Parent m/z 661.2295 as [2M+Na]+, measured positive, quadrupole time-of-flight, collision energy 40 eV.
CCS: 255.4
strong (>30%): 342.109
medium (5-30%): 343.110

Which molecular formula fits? C15H17F4NO2. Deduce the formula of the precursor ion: C30H34F8N2NaO4+.
